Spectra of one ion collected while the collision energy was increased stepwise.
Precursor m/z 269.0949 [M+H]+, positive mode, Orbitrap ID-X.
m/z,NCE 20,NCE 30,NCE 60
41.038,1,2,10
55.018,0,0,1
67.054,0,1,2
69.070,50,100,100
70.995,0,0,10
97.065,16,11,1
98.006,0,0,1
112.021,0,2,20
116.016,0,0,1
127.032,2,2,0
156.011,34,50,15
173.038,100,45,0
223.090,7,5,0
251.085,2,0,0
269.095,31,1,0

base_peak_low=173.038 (C6H9N2O2S+); base_peak_high=69.070 (C5H9+)
Fragments	173.038 C6H9N2O2S+, 156.011 C6H6NO2S+, 112.021 C5H6NS+, 97.065 C6H9O+, 69.070 C5H9+
Formula	C12H16N2O3S
Smiles	C(C(=O)O)c1csc(CNC(=O)C2CCCC2)n1
